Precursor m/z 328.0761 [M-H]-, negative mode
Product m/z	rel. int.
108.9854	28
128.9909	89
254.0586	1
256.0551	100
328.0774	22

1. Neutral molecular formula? C15H17ClFNO4
2. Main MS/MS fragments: 256.0551 C12H12ClFNO2-; 128.9909 C6H3ClF-; 108.9854 C6H2Cl-
3. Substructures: carboxylic acid, amide, benzene ring, aryl fluoride, aryl chloride
4. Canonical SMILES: O=C(O)CCN(C(=O)c1ccc(Cl)cc1F)C1CCOCC1
5. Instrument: Bruker timsTOF Pro 2
6. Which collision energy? 20/40/60 eV combined
7. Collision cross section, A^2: 176.3
